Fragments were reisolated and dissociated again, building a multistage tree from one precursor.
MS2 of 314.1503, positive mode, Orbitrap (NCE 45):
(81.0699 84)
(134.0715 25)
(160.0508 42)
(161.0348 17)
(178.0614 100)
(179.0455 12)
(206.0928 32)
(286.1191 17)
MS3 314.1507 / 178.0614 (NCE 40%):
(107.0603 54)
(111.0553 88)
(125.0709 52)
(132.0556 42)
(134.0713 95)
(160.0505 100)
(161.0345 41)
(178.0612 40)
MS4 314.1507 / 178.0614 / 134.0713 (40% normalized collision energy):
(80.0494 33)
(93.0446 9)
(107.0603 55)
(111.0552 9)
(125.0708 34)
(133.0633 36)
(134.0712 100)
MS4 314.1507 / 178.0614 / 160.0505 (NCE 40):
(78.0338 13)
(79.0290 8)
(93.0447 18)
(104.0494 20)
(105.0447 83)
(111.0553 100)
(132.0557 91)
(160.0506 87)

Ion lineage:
C17H20N3O3+, minus C9H12O gives C8H8N3O2+, minus CO2 gives C7H8N3+
C17H20N3O3+, minus C9H12O gives C8H8N3O2+, minus H2O gives C8H6N3O+
Adduct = [M+H]+
Formula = C17H19N3O3
Smiles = CCOC(=O)c1cnn2ccc(NC(=O)C3CC=CCC3)cc12
